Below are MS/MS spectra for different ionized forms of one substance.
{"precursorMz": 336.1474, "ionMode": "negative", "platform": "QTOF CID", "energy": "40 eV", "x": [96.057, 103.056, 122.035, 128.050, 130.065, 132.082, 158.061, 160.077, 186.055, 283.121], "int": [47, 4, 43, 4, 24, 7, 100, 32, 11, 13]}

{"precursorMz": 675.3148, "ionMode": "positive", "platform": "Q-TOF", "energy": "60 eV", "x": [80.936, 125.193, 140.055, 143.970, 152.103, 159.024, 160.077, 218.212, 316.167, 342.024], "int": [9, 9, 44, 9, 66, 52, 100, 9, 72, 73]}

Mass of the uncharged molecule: 337.1547 from 336.1474 as [M-H]-; 337.1538 from 675.3148 as [2M+H]+.
What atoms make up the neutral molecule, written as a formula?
C18H19N5O2
Product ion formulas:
from the [M-H]- precursor, 160.077 C10H10NO-, 158.061 C10H8NO-, 130.065 C9H8N-, 122.035 C5H4N3O-, 96.057 C4H6N3-
Inferred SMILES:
Cc1cc(NC(=O)C2CC(=O)N(C)c3ccccc32)nn1CCC#N
